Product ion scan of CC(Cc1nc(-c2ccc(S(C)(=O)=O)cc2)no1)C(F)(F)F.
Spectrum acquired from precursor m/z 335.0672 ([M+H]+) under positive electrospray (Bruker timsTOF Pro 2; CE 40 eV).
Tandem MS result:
**+ <5%** 106.0522
**++ 5-30%** 149.0237 / 197.0383
**+++ >30%** 91.0361 / 118.0527
